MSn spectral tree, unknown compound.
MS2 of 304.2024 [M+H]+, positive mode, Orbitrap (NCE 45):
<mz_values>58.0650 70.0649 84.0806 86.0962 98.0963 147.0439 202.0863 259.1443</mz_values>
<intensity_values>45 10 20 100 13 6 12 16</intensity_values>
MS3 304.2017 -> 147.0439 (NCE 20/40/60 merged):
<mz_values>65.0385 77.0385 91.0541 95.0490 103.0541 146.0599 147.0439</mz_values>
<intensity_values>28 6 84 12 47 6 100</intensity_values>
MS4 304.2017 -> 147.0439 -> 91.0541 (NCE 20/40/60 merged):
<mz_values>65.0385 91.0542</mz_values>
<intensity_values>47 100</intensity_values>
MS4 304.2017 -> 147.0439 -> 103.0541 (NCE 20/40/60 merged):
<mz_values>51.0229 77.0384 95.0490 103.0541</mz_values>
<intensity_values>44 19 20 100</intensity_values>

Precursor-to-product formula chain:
C17H26N3O2+ -(C8H19N3)-> C9H7O2+ -(C2O2)-> C7H7+
C17H26N3O2+ -(C8H19N3)-> C9H7O2+ -(CO2)-> C8H7+
{"formula": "C17H25N3O2", "smiles": "CN(C)CCCNCCCNc1cc(=O)oc2ccccc12"}
